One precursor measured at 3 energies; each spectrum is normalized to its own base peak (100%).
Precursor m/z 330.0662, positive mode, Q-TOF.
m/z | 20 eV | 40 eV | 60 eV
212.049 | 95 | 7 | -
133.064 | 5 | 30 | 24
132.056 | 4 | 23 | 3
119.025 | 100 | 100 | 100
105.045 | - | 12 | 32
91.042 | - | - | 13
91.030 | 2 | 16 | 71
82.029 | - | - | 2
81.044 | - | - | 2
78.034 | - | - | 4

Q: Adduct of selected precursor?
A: [M+H]+
Q: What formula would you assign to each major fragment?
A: 212.049 C8H10N3O2S+, 132.056 C7H6N3+, 119.025 C6H3N2O+, 91.042 C6H5N+, 91.030 C5H3N2+
Q: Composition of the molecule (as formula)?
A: C14H11N5O3S
Q: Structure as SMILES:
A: CS(=O)(=O)Nc1cccc(-c2noc(-c3cc(C#N)c[nH]3)n2)c1
